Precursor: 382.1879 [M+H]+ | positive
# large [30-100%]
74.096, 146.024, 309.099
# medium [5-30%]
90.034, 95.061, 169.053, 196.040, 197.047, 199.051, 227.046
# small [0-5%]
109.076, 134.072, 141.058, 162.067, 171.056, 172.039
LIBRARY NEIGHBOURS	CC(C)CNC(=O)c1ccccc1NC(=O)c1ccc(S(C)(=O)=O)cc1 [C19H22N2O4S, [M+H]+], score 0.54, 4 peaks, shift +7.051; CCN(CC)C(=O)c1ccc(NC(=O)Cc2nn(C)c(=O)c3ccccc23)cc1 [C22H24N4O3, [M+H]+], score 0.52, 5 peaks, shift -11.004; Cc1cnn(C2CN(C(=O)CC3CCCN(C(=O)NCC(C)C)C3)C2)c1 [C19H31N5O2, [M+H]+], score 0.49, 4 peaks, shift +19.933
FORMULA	C20H23N5O3
FRAGMENTS	309.099 C16H13N4O3+; 146.024 C8H4NO2+; 95.061 C5H7N2+; 90.034 C6H4N+; 74.096 C4H12N+
SMILES	c1ccc(NC(=O)c2cc(Cn3cc(C)cn3)on2)c(C(=O)N(CC)CC)c1
INSTRUMENT	Bruker timsTOF Pro 2
COLLISION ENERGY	20/40/60 eV combined
CCS	196.3
